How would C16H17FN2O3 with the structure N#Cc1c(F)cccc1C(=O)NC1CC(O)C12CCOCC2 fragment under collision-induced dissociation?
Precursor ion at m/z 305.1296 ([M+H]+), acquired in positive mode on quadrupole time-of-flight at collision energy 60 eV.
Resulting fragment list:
strong (>30%): 120.0249 148.0218
medium (5-30%): 77.0392 100.0188 165.0463
weak (<5%): 79.0549 91.0549
